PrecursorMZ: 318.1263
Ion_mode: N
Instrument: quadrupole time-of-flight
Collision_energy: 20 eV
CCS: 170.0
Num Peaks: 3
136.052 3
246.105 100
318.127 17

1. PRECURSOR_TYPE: [M-H]-
2. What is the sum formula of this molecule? C16H18FN3O3
3. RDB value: 9
4. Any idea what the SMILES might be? n1(CCC(=O)O)nc(C)c(NC(=O)Cc2cccc(F)c2)c1C
